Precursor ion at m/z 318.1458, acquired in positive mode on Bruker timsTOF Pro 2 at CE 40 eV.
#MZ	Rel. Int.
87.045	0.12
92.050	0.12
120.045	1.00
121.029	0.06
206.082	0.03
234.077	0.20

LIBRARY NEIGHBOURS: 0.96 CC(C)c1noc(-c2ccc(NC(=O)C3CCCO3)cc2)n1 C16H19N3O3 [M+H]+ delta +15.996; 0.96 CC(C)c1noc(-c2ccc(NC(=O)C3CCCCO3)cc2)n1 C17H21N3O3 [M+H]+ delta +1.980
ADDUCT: [M+H]+
FORMULA: C16H19N3O4
PRECURSOR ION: C16H20N3O4+
RDBE: 9
SMILES: CC(C)c1noc(-c2ccc(NC(=O)C3COCCO3)cc2)n1
